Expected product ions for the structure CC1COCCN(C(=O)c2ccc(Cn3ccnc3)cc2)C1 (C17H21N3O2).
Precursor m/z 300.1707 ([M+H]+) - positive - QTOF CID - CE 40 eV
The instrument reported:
- 91.055, 100 "C7H7+"
- 105.070, 7
- 114.092, 9 "C6H12NO+"
- 117.070, 3
- 118.042, 7
- 119.049, 3 "C8H7O+"
- 131.050, 3 "C9H7O+"
- 146.061, 4 "C9H8NO+"
- 160.077, 2 "C10H10NO+"
- 161.062, 9 "C10H9O2+"
- 204.139, 10 "C13H18NO+"
- 232.134, 4 "C14H18NO2+"
Ion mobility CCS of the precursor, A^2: 183.8
